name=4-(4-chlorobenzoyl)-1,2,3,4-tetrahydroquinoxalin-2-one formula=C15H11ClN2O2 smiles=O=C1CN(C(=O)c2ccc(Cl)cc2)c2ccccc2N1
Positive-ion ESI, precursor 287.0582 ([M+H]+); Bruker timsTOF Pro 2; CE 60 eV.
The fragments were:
[74.0153 [6] [C6H2+]; 75.0231 [20] [C6H3+]; 110.9999 [100] [C6H4Cl+]; 138.9949 [20] [C7H4ClO+]; 139.0074 [3]]
CCS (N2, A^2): 163.1
